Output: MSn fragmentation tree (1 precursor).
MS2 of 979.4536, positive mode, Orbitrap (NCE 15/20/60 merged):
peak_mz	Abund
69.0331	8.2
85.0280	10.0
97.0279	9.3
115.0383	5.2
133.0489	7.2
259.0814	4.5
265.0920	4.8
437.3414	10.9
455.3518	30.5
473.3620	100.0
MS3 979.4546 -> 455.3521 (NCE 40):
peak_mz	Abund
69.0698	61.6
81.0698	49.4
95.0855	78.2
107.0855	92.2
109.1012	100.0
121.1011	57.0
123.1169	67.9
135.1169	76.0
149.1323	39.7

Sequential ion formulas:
C46H75O20S+ -(C16H28O17S)-> C30H47O3+
Ionization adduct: [M+H]+
Q: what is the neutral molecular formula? C46H74O20S
Is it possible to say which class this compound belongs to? Lipids and lipid-like molecules / Prenol lipids
Classification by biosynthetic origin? Terpenoids / Triterpenoids
2D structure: CC(C)=CC1COC23CC4(CO2)C(CCC2C5(C)CCC(OC6OCC(O)C(OC7OC(COS(=O)(=O)O)C(O)C(O)C7O)C6OC6OC(CO)C(O)C6O)C(C)(C)C5CCC24C)C3C1(C)O
Q: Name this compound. Bacopaside I
